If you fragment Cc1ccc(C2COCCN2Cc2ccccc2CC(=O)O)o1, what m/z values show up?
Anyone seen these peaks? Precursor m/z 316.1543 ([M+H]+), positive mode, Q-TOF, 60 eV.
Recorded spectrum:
strong (>30%): 77.039 [C6H5+] 91.055 [C7H7+] 93.070 [C7H9+] 103.055 [C8H7+] 130.066 [C9H8N+]
medium (5-30%): 79.055 [C6H7+] 95.050 [C6H7O+] 106.065 [C7H8N+] 121.065 [C8H9O+]
weak (<5%): 124.052 [C7H8O2+]
CCS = 167.2
